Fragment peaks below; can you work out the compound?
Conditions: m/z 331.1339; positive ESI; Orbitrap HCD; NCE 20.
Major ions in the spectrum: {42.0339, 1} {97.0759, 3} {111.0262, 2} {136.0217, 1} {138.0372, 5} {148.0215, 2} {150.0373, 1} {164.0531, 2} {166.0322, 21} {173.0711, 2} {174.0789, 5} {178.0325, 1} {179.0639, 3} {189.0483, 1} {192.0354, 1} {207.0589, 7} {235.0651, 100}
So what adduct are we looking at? [M+H]+
Elemental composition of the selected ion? C15H19N6OS+
Annotation, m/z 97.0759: C5H9N2+
The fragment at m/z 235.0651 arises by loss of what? C5H8N2
Neutral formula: C15H18N6OS
Rings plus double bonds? 10
Connectivity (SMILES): Cc1cc(C)n(C(CNC(=O)c2cn(C)nn2)c2cccs2)n1
